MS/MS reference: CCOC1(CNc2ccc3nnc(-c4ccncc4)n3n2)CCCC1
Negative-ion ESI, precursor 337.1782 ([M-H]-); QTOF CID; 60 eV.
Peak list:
strong (>30%): 117.0462 141.0461 168.0571 196.0632
medium (5-30%): 169.0524
weak (<5%): 64.0191 171.0671
Collision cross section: 184.5
